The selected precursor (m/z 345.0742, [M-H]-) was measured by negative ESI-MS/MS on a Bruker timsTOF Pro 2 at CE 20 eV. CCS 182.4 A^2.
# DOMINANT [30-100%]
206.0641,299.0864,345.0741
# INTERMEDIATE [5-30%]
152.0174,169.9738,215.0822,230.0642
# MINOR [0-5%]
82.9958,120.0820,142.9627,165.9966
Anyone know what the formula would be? C17H18N2O2S2. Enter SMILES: Cc1ccc(NC(=O)C2CSCN2C(=O)c2cccs2)c(C)c1.
